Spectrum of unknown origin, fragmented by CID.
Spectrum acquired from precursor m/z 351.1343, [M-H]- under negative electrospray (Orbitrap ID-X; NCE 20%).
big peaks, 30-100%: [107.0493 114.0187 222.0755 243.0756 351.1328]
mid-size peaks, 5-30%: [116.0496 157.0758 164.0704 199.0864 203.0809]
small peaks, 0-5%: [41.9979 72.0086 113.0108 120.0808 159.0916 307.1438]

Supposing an [M-H]- ion, M works out to 351.1343 + 1.0073 = 352.1416 Da.
Considering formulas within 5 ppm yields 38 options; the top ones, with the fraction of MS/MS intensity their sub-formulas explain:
C10H18F2N8O4 -0.9 ppm, 96%
C20H20N2O4 -2.1 ppm, 99%
C11H22FN6O4P -2.4 ppm, 90%
C20H20N2O4 (-2.1 ppm, RDBE 12) gives the best fit to the product ions.
With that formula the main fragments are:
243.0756 C13H11N2O3-, loss of C7H8O
222.0755 C11H12NO4-, loss of C9H7N
203.0809 C11H11N2O2-, loss of C9H8O2
199.0864 C12H11N2O-, loss of C8H8O3
164.0704 C9H10NO2-, loss of C11H9NO2
157.0758 C10H9N2-, loss of C10H10O4
116.0496 C8H6N-, loss of C12H13NO4
114.0187 C4H4NO3-, loss of C16H15NO
107.0493 C7H7O-, loss of C13H12N2O3
Cleaved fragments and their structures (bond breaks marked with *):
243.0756 *CC(=O)NC(Cc1c[nH]c2ccccc12)C(=O)O
222.0755 *C(NC(=O)COc1ccccc1C)C(=O)O
203.0809 *NC(Cc1c[nH]c2ccccc12)C(=O)O
199.0864 *CC(=O)NC(*)Cc1c[nH]c2ccccc12
Formula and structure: C20H20N2O4; Cc1ccccc1OCC(=O)NC(Cc1c[nH]c2ccccc12)C(=O)O
